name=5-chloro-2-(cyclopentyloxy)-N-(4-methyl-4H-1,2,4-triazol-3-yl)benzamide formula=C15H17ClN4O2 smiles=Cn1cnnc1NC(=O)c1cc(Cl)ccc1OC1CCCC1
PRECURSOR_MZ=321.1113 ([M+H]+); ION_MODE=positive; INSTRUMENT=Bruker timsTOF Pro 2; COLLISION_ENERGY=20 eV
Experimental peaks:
99.0672:42[C3H7N4+] 125.0464:6[C4H5N4O+] 154.9901:13[C7H4ClO2+] 205.0422:18[C12H10ClO+] 223.0529:12[C12H12ClO2+] 236.0227:9[C10H7ClN3O2+] 253.0491:100[C10H10ClN4O2+] 321.1118:42[C15H18ClN4O2+]
CCS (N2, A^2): 172.9
